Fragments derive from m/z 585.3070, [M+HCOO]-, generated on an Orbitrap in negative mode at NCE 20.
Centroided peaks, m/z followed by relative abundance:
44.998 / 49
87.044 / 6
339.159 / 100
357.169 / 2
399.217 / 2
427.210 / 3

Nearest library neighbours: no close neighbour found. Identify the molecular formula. C32H44O7. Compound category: Lipids and lipid-like molecules > Steroids and steroid derivatives > Pregnane steroids. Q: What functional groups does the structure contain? ester; ketone; alcohol; steroid-type tetracycle. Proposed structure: CC(C)C(=O)OCC(=O)C12OC(C3CCCCC3)OC1CC1C3CCC4=CC(=O)C=CC4(C)C3C(O)CC12C. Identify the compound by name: Ciclesonide.
